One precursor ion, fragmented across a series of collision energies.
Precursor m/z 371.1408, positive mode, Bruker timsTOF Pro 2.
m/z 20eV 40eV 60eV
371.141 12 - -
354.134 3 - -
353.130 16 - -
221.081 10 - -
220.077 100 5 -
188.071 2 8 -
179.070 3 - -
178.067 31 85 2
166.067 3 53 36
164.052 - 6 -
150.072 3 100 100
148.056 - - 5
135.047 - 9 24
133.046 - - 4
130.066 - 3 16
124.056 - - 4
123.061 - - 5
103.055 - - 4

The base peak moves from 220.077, C12H11FNO2+, at the lowest energy to 150.072, C9H9FN+, at the highest.
ADDUCT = [M+H]+
FORMULA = C20H19FN2O4
SMILES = O=C(CCN1C(=O)CCc2cc(F)ccc21)NCc1cccc(C(=O)O)c1
